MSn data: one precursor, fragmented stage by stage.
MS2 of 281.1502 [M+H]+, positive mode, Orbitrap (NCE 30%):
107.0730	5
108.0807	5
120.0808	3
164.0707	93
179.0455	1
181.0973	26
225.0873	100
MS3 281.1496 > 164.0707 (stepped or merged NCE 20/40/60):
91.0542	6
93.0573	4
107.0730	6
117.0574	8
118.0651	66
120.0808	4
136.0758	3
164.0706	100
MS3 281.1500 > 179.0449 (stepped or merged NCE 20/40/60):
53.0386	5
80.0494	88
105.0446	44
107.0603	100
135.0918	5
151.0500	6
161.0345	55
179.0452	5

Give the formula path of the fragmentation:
C14H21N2O4+ -(C5H11NO2)-> C9H10NO2+
C14H21N2O4+ -(C6H14O)-> C8H7N2O3+
- What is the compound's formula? C14H20N2O4
- Name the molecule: (S)-2-((tert-Butoxycarbonyl)amino)-3-(2-methylpyridin-4-yl)propanoic acid
- What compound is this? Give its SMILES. Cc1cc(CC(NC(=O)OC(C)(C)C)C(=O)O)ccn1
